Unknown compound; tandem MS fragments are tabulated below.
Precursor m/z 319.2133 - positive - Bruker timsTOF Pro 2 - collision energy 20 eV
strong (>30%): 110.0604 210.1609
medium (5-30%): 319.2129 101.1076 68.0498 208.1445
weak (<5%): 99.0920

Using [M+H]+, the arithmetic 319.2133 - 1.0073 gives 318.2060 Da for M.
Accurate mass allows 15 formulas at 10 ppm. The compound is C17H26N4O2 (+1.4 ppm, 7 rings plus double bonds).
What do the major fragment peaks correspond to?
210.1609 C11H20N3O+, loss of C6H7NO
208.1445 C11H18N3O+, loss of C6H9NO
110.0604 C6H8NO+, loss of C11H19N3O
101.1076 C5H13N2+, loss of C12H14N2O2
68.0498 C4H6N+, loss of C13H21N3O2
Fragment-to-structure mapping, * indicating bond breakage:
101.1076 *N1CCN(*)C(C)C1
Taken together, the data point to Cc1noc(C)c1CN1CCN(Cc2c(C)noc2C)C(C)C1 (C17H26N4O2).
